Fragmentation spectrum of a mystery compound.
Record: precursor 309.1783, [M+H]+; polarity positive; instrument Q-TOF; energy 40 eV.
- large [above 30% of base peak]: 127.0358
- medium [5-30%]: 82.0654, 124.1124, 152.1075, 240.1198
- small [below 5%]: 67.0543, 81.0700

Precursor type [M+H]+; M(neutral) = 309.1783 - 1.0073 = 308.1710 Da.
Accurate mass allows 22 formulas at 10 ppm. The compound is C17H22F2N2O (+3.3 ppm, 7 rings plus double bonds).
Fragment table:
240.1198 C13H16F2NO+, loss of C4H7N
152.1075 C9H14NO+, loss of C8H9F2N
127.0358 C7H5F2+, loss of C10H18N2O
124.1124 C8H14N+, loss of C9H9F2NO
82.0654 C5H8N+, loss of C12H15F2NO
81.0700 C6H9+, loss of C11H14F2N2O
Solution: (2R,3R)-2-cyclopropyl-N-[(2,4-difluorophenyl)methyl]-N-methylpiperidine-3-carboxamide (C17H22F2N2O), SMILES CN(Cc1ccc(F)cc1F)C(=O)C1CCCNC1C1CC1.
